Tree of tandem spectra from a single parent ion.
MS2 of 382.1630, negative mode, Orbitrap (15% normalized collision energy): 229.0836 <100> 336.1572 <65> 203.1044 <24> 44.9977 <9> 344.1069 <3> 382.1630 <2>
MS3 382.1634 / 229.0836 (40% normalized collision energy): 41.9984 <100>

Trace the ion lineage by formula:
C18H20N7O3-, minus C8H11NO2 gives C10H9N6O-
Which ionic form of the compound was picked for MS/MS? [M+HCOO]-
Empirical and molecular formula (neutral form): C17H19N7O
Translate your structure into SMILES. Cc1ccc(NC(=O)NCCNc2ccc(-n3cccn3)nn2)cc1
